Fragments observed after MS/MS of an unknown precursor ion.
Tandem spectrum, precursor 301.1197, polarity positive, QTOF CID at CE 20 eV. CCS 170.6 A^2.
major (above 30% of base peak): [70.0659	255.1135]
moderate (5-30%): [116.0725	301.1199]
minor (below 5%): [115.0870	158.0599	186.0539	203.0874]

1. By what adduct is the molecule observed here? [M+H]+
2. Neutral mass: 300.1110
3. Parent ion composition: C16H17N2O4+
4. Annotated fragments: 255.1135 C15H15N2O2+; 158.0599 C10H8NO+; 116.0725 C5H10NO2+; 70.0659 C4H8N+
5. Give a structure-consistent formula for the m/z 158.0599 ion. C10H8NO+
6. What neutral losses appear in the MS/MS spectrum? CH2O2 (formic acid (or H2O + CO)) to 255.1135
7. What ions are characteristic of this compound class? 70.0659 = pyrrolinium (proline/pyrrolidine immonium)
8. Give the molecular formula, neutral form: C16H16N2O4
9. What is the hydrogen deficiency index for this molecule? 10
10. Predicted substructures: carboxylic acid; amide; benzene ring; pyrrolidine
11. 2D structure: O=C(O)C1CCCN1C(=O)Cc1cc(-c2ccccc2)on1
12. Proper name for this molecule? 1-[2-(5-phenyl-1,2-oxazol-3-yl)acetyl]pyrrolidine-2-carboxylic acid
